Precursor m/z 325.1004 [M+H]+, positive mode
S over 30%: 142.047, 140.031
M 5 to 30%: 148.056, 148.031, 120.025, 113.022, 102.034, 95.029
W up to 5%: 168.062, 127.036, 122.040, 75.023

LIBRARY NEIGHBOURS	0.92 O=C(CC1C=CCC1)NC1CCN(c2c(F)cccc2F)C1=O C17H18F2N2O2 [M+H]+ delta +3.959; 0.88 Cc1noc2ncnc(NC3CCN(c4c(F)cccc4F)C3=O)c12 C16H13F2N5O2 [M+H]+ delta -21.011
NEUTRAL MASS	324.0922
FORMULA	C15H14F2N2O4
SMILES	O=C(O)C1CC1C(=O)NC1CCN(c2c(F)cccc2F)C1=O
INSTRUMENT	Bruker timsTOF Pro 2
COLLISION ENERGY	60 eV
CCS	174.7
